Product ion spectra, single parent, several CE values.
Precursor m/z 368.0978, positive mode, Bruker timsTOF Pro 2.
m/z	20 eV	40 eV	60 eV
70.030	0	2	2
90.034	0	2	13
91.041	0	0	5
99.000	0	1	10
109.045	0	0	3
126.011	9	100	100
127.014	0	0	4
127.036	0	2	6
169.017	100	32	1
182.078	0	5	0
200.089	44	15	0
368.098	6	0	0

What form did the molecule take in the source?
[M+H]+
Interpreted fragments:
200.089 C10H12F2NO+, 90.034 C6H4N+
Top-ranked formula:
C17H16ClF2N3O2
Which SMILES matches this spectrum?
O=C(NCc1ccc(Cl)cn1)N1CCOC(c2ccc(F)cc2F)C1
